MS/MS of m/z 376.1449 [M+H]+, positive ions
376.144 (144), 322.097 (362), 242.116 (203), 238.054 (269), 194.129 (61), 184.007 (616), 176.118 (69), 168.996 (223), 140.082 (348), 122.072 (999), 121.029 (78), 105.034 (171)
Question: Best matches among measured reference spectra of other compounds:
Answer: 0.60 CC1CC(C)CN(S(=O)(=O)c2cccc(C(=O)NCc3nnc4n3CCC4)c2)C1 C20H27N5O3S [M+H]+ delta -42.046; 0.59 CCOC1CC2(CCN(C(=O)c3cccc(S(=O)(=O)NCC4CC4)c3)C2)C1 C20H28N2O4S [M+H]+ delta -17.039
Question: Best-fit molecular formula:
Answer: C17H21N5O3S
Question: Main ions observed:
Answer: 322.097 C13H16N5O3S+; 184.007 C7H6NO3S+; 122.072 C6H8N3+
Question: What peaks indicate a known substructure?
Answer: 105.034 = benzoyl
Question: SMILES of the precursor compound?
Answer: O=C(NC1CCc2ncnn2C1)c1cccc(S(=O)(=O)NCC2CC2)c1
Question: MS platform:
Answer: Bruker timsTOF Pro 2
Question: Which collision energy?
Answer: 40 eV
Question: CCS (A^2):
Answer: 196.3
